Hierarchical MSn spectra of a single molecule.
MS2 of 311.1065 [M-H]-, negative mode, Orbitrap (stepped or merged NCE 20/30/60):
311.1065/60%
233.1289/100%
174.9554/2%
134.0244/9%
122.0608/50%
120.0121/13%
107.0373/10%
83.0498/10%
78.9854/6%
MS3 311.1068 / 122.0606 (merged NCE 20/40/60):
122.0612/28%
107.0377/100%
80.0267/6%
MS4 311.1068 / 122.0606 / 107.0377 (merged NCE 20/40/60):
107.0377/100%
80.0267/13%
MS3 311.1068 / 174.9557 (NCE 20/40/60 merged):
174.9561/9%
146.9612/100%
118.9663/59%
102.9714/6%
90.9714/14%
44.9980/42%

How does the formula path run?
C14H19N2O4S-, minus C7H11NO3S gives C7H8NO-, minus CH3 gives C6H5NO-
Give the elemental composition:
C14H20N2O4S
Can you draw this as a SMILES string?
COc1ccccc1NC(=O)C1CCCN(S(C)(=O)=O)C1
